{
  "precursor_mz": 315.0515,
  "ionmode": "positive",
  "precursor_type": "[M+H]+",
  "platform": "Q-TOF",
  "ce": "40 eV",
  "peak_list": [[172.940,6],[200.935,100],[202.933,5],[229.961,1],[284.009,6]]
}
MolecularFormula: C13H16BrFN2O. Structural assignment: CNC1CCCN(C(=O)c2cc(Br)ccc2F)C1. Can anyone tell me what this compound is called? 1-(5-bromo-2-fluorobenzoyl)-N-methylpiperidin-3-amine.
